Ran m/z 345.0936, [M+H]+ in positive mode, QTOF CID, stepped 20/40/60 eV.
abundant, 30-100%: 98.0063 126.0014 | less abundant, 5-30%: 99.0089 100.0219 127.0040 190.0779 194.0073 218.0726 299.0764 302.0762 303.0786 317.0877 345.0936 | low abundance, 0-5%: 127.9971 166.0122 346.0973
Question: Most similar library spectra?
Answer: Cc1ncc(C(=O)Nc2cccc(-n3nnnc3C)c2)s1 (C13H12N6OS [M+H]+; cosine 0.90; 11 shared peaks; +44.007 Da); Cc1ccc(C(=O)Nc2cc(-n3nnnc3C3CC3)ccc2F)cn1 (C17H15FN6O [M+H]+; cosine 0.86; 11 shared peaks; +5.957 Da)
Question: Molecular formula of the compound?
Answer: C15H13FN6OS
Question: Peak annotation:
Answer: 126.0014 C5H4NOS+, 100.0219 C4H6NS+, 98.0063 C4H4NS+
Question: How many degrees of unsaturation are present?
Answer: 12
Question: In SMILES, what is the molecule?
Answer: Cc1ncc(C(=O)Nc2cc(-n3nnnc3C3CC3)ccc2F)s1
